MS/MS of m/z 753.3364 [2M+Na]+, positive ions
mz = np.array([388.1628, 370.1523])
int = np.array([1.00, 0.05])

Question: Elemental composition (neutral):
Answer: C21H23N3O3
Question: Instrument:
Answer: Bruker timsTOF Pro 2
Question: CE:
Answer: 20/40/60 eV combined
Question: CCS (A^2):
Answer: 268.7
